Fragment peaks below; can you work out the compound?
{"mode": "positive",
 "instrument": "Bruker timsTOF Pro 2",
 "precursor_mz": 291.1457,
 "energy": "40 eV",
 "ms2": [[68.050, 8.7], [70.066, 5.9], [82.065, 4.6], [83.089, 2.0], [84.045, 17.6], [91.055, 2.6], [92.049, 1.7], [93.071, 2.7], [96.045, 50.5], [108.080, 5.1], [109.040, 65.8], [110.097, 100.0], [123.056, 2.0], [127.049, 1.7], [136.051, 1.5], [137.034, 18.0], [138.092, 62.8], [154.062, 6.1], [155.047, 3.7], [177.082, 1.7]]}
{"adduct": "[M+H]+", "formula": "C14H18N4O3", "groups": "amide; lactam; methoxy; pyrimidine", "smiles": "n1cc(OC)cnc1C(=O)NC1CC(=O)N(C2CC2C)C1"}
